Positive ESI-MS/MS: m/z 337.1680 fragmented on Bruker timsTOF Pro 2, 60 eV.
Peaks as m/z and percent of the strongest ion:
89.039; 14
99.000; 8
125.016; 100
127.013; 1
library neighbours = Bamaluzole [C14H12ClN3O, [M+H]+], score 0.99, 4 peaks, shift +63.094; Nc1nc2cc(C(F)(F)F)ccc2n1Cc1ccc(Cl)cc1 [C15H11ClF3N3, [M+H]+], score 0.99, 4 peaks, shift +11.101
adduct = [M+H]+
formula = C18H25ClN2O2
fragments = 125.016 C7H6Cl+; 89.039 C7H5+
name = 1-[(4-chlorophenyl)methyl]-4-(oxane-3-carbonyl)-1,4-diazepane
smiles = O=C(C1CCCOC1)N1CCCN(Cc2ccc(Cl)cc2)CC1
